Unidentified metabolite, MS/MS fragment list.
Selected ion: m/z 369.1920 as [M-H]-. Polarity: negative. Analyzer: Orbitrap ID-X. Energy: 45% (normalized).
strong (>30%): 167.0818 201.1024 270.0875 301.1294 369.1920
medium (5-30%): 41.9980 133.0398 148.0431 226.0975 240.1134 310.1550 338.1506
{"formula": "C20H26N4O3", "smiles": "CNC(=O)C1CCCCN1C(=O)c1ccc2c(c1)[nH]c(=O)n2C1CCCC1"}
